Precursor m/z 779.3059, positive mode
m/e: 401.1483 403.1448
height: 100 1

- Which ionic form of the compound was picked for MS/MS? [2M+Na]+
- What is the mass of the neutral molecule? 378.1580
- Give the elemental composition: C22H22N2O4
- Formula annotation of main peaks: 401.1483 C22H22N2NaO4+
- Which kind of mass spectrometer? Bruker timsTOF Pro 2
- Collision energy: 40 eV
- CCS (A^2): 264.1
